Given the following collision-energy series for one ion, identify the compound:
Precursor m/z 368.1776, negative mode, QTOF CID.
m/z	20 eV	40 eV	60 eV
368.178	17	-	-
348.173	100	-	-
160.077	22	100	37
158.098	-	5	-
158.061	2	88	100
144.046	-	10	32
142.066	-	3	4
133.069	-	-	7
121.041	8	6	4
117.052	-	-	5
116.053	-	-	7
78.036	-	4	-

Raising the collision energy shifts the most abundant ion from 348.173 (C21H22N3O2-) to 158.061 (C10H8NO-).
Q: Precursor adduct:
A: [M-H]-
Q: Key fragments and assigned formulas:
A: 348.173 C21H22N3O2-; 158.061 C10H8NO-
Q: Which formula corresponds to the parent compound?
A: C21H24FN3O2
Q: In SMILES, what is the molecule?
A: CC(Cc1ccccc1F)C(=O)NC1CCN(C(=O)c2ccncc2)CC1
Q: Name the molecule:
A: 3-(2-fluorophenyl)-2-methyl-N-[1-(pyridine-4-carbonyl)piperidin-4-yl]propanamide
